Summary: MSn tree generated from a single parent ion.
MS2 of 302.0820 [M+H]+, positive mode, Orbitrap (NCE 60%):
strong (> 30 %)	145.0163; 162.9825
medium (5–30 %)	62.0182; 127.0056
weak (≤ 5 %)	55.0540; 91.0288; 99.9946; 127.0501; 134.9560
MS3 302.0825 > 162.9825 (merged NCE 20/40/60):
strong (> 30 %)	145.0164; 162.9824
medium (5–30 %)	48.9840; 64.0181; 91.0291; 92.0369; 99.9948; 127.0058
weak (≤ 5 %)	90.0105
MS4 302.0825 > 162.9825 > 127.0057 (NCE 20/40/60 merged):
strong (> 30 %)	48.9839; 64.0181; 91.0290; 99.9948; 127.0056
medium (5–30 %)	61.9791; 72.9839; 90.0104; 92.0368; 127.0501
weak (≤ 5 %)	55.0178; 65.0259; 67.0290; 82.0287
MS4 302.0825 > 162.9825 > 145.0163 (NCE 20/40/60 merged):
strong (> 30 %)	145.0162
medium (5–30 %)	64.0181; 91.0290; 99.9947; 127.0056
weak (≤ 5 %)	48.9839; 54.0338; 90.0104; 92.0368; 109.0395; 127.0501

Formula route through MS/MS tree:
C13H18Cl2N3O+ -(C8H13NO)-> C5H5Cl2N2+ -(ClH)-> C5H4ClN2+
1. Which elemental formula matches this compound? C13H17Cl2N3O
2. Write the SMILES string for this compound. O=C(Nc1cc(Cl)nc(Cl)c1)NC1CCCCCC1
